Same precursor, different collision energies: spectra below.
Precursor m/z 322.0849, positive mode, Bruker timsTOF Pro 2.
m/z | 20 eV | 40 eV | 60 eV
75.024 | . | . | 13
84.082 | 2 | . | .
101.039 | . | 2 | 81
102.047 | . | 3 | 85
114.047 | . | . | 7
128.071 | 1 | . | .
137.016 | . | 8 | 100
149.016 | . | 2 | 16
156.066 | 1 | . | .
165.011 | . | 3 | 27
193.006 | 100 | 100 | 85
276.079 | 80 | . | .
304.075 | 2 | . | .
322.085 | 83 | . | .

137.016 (C8H6Cl+) becomes the base peak at high energy, while 193.006 (C10H6ClO2+) holds that role at low energy.
What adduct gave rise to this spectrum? [M+H]+
Major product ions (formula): 276.079 C15H15ClNO2+, 193.006 C10H6ClO2+, 165.011 C9H6ClO+, 149.016 C9H6Cl+, 137.016 C8H6Cl+, 102.047 C8H6+, 101.039 C8H5+
Give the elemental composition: C16H16ClNO4
What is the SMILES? Cc1c(C(=O)N2CCC(C)(C(=O)O)C2)oc2c(Cl)cccc12
